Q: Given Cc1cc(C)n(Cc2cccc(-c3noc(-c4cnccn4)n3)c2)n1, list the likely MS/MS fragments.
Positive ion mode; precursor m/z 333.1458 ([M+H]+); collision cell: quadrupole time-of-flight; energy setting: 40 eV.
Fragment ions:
**Strong [> 30 %]** 237.078 [C13H9N4O+]
**Medium [5–30 %]** 79.029 [C4H3N2+],107.024,132.045
**Weak [≤ 5 %]** 89.039 [C7H5+],116.050
CCS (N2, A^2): 185.8
